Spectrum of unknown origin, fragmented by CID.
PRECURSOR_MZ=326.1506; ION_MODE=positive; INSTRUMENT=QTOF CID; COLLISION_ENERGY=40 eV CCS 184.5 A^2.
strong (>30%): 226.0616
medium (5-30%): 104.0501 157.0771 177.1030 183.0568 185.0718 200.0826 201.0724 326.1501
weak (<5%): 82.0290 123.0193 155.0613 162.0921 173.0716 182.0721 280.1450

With [M+H]+ as the ion type, we get M = 326.1506 - 1.0073 = 325.1433.
We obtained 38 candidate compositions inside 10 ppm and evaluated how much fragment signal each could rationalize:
C18H19N3O3 +2.1 ppm, 96%
C12H20N7O2P +5.3 ppm, 85%
C11H16FN9O2 +6.8 ppm, 98%
C16H18F3N3O +9.6 ppm, 83%
Rather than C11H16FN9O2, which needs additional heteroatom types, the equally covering C18H19N3O3 is selected (+2.1 ppm, RDBE 11).
Main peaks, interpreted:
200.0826 C11H10N3O+, loss of C7H10O2
185.0718 C11H9N2O+, loss of C7H11NO2
183.0568 C11H7N2O+, loss of C7H13NO2
182.0721 C11H8N3+, loss of C7H12O3
157.0771 C10H9N2+, loss of C8H11NO3
155.0613 C10H7N2+, loss of C8H13NO3
104.0501 C7H6N+, loss of C11H14N2O3
Substructures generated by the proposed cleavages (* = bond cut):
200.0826 *NC(=O)c1cnc(-c2ccccc2)nc1
185.0718 *C(=O)c1cnc(-c2ccccc2)nc1
183.0568 *C(=O)c1cnc(-c2ccccc2)nc1
157.0771 *c1cnc(-c2ccccc2)nc1
The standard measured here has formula C18H19N3O3 and structure O=C(NC1CCCCC1C(=O)O)c1cnc(-c2ccccc2)nc1.
